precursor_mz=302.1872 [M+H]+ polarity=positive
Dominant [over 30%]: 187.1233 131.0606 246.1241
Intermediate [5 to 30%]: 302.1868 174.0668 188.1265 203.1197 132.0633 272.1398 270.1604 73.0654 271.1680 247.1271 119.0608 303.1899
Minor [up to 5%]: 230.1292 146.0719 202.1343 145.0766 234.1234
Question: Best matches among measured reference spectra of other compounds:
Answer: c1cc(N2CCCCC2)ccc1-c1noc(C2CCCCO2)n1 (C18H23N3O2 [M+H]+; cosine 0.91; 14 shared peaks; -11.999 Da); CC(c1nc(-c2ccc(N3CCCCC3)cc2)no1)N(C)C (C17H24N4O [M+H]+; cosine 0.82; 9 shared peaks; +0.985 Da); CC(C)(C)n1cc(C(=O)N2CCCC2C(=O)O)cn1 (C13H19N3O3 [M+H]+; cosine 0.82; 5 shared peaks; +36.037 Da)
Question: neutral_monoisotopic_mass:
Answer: 301.1790
Question: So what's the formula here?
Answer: C17H23N3O2
Question: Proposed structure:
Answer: COC(C)(C)c1nc(-c2ccc(N3CCCCC3)cc2)no1
Question: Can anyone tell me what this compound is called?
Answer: 1-{4-[5-(2-methoxypropan-2-yl)-1,2,4-oxadiazol-3-yl]phenyl}piperidine
Question: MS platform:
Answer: Bruker timsTOF Pro 2
Question: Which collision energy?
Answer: 40 eV
Question: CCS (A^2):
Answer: 183.3
